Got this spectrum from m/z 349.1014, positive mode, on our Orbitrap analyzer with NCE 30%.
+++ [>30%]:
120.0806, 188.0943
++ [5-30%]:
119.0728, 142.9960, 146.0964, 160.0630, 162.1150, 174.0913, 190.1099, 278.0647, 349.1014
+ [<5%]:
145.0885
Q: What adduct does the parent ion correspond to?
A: [M+H]+
Q: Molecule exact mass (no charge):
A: 348.0944
Q: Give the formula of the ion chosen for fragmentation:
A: C17H18FN2O3S+
Q: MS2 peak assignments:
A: 188.0943 C11H12N2O+; 120.0806 C8H10N+; 119.0728 C8H9N+
Q: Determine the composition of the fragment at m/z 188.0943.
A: C11H12N2O+
Q: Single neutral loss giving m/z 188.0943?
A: C6H6FO2S
Q: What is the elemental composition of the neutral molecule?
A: C17H17FN2O3S
Q: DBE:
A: 10
Q: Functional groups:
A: lactam, sulfonamide, benzene ring, aryl fluoride
Q: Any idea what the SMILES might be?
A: Cc1ccc(N2CCC(NS(=O)(=O)c3cccc(F)c3)C2=O)cc1
Q: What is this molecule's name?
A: 3-FLUORO-N-[1-(4-METHYLPHENYL)-2-OXOPYRROLIDIN-3-YL]BENZENE-1-SULFONAMIDE
